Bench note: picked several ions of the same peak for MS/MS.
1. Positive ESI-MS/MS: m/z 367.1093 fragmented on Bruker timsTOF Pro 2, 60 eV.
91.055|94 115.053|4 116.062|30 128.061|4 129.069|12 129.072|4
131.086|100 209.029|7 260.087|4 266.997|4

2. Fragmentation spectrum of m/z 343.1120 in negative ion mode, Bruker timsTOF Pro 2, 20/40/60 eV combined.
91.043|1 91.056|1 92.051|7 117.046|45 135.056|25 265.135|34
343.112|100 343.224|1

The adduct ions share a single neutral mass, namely 344.1201 from 367.1093 as [M+Na]+, 344.1193 from 343.1120 as [M-H]-.
{"formula": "C18H20N2O3S", "fragments": "from the [M-H]- precursor, 265.135 C17H17N2O-, 135.056 C7H7N2O-, 117.046 C7H5N2-, 92.051 C6H6N-", "smiles": "CS(=O)(=O)Nc1ccccc1C(=O)NC1CCCc2ccccc21"}
